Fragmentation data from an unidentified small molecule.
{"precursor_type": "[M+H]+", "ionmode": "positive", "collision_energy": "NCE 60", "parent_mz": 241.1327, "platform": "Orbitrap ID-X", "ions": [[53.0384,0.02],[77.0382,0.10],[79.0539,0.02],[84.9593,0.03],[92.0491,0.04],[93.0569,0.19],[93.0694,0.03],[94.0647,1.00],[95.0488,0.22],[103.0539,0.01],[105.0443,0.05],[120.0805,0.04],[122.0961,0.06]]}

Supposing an [M+H]+ ion, M works out to 241.1327 - 1.0073 = 240.1254 Da.
Formula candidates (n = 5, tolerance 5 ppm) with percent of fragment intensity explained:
C8H13FN8 +2.9 ppm, 86%
C15H16N2O -3.5 ppm, 98%
C7H18ClFN6 -4.7 ppm, 17%
The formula C15H16N2O best accounts for the observed fragments, at -3.5 ppm and RDBE 9.
Identify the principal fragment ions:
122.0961 C8H12N+, loss of C7H5NO
120.0805 C8H10N+, loss of C7H7NO
105.0443 C6H5N2+, loss of C9H12O
94.0647 C6H8N+, loss of C9H9NO
93.0569 C6H7N+, loss of C9H10NO
92.0491 C6H6N+, loss of C9H11NO
77.0382 C6H5+, loss of C9H12N2O; phenyl
Observed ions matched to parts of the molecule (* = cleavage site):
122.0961 *Nc1ccc(CC)cc1
120.0805 *Nc1ccc(CC)cc1
94.0647 *Nc1ccccc1
93.0569 *Nc1ccccc1
Identity: INH14, C15H16N2O, structure CCc1ccc(NC(=O)Nc2ccccc2)cc1.
Name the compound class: N-phenylureas
